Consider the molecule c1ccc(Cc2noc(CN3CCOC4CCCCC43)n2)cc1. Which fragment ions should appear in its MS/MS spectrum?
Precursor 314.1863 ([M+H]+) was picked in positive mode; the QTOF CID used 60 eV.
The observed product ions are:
67.0545:2%
72.0445:13%
74.0604:12%
77.0384:3%
79.0544:8%
81.0699:28%
83.0854:4%
86.0599:31%
91.0543:14%
95.0852:4%
124.1122:3%
154.1231:100%
